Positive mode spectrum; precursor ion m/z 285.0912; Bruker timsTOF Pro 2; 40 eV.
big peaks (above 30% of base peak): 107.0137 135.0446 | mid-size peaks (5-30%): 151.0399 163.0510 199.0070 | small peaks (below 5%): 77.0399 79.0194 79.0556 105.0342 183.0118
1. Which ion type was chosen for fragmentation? [M+H]+
2. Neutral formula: C12H16N2O4S
3. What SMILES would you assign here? NC1CCN(S(=O)(=O)c2ccc3c(c2)OCCO3)C1
